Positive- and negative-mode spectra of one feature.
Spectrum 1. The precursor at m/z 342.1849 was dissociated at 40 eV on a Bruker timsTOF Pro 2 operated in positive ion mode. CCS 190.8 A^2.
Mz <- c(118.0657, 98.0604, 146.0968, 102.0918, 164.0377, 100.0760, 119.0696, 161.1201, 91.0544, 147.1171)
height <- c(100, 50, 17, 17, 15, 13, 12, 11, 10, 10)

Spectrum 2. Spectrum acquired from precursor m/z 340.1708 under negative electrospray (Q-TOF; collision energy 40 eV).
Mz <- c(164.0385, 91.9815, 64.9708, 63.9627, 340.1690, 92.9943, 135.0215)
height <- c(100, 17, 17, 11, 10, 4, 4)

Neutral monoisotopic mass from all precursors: 341.1776 from 342.1849 as [M+H]+, 341.1781 from 340.1708 as [M-H]-.
{"formula": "C16H27N3O3S", "fragments": "from the [M-H]- precursor, 164.0385 C5H10NO3S-, 91.9815 CH2NO2S-, 64.9708 HO2S-, 63.9627 O2S-", "smiles": "CC1CN(S(=O)(=O)NCC(N)c2ccc(C(C)C)cc2)CCO1"}
